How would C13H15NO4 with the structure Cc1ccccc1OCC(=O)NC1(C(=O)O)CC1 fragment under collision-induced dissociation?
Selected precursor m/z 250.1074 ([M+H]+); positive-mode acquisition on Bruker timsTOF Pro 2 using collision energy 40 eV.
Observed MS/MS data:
77.038 26
91.055 999
93.069 33
96.044 27
97.053 409
103.055 28
104.051 40
114.055 33
116.063 26
121.065 258
131.087 25
135.078 23
142.065 24
144.056 32
146.062 29
